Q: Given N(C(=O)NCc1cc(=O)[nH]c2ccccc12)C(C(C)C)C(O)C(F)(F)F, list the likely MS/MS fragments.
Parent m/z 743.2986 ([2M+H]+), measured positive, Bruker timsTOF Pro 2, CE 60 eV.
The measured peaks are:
201.066 100
172.095 61
175.087 15
130.066 9
158.061 5
137.057 4
Ion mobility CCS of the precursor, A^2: 246.9
